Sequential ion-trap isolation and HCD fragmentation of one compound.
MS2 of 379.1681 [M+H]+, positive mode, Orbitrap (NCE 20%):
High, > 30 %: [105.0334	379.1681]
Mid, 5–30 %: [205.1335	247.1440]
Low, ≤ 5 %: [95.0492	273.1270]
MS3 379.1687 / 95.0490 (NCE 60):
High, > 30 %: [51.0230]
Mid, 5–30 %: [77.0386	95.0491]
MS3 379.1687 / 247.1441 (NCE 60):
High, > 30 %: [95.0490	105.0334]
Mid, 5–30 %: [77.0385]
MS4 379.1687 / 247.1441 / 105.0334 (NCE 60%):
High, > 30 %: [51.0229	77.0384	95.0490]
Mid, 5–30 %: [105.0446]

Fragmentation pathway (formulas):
C19H27N2O4S+, minus C13H20N2O3S gives C6H7O+
C19H27N2O4S+, minus C5H8O2S gives C14H19N2O2+, minus C7H14N2O gives C7H5O+
Q: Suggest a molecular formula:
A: C19H26N2O4S
Q: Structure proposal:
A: O=C(CS(=O)(=O)C1CCCC1)N1CCCN(C(=O)c2ccccc2)CC1
